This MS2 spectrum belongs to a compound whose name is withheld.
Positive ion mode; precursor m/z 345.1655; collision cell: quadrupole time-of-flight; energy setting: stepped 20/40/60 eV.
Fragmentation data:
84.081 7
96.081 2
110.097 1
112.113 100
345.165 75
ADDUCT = [M+H]+
FORMULA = C16H25FN2O3S
SMILES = CCN1CCC(N(C)S(=O)(=O)c2ccc(OC)c(F)c2C)CC1
NAME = N-(1-ethylpiperidin-4-yl)-3-fluoro-4-methoxy-N,2-dimethylbenzene-1-sulfonamide
